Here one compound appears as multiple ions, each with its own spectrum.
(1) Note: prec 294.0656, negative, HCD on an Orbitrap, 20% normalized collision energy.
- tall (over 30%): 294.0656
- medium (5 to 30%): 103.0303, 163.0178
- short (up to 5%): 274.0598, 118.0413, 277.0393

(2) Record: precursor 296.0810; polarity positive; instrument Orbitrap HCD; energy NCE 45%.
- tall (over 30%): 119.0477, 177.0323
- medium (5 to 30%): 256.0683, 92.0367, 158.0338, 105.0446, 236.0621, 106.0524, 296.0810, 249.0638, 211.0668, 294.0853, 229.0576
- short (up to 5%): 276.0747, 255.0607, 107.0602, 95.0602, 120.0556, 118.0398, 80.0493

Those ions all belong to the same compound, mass 295.0729 from 294.0656 as [M-H]-; 295.0737 from 296.0810 as [M+H]+.
Formula	C14H9F4N3
Fragments	from the [M+H]+ precursor, 256.0683 C14H8F2N3+, 177.0323 C8H5F4+, 119.0477 C6H5N3+, 105.0446 C6H5N2+, 92.0367 C5H4N2+
Smiles	N#Cc1ccc(NCc2cc(F)cc(C(F)(F)F)c2)cn1
